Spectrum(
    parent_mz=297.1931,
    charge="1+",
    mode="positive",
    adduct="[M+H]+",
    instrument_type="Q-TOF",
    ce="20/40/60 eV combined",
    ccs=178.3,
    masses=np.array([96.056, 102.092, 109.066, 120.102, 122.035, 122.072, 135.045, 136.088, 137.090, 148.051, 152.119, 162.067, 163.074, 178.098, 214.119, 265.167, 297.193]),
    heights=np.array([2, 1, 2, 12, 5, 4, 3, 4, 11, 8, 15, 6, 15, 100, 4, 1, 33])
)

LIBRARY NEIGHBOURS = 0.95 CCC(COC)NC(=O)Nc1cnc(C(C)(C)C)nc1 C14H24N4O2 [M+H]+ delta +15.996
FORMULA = C14H24N4O3
PRECURSOR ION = C14H25N4O3+
SMILES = COCCC(CO)NC(=O)Nc1cnc(C(C)(C)C)nc1
